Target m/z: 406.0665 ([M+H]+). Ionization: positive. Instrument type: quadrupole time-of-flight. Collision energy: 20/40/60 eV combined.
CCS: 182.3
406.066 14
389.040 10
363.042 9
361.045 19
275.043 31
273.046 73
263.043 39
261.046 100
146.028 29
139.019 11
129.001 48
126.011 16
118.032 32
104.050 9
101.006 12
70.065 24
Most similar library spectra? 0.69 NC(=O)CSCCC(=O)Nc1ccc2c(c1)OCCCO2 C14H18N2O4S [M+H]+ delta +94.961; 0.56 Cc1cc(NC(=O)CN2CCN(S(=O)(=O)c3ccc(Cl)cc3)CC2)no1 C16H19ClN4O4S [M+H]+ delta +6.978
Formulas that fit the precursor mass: C14H17F5NO3PS (+1.3 ppm), C11H13FN7O7P (-1.4 ppm), C15H20ClN3O4S2 (+2.1 ppm), C12H16ClN7O5S (-7.4 ppm); 221 CHNOPSFCl formulas within 10 ppm
Neutral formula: C15H20ClN3O4S2
Any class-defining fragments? 70.065 = pyrrolinium (proline/pyrrolidine immonium)
Q: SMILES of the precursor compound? NC(=O)CSCCC(=O)Nc1ccc(Cl)c(S(=O)(=O)N2CCCC2)c1
